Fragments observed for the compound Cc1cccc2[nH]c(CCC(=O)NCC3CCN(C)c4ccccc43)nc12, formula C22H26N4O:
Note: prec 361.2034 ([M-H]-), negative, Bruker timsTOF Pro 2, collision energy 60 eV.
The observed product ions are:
strong (>30%): 157.0769
medium (5-30%): 131.0626 144.0687 158.0734 184.0872
weak (<5%): 159.0941
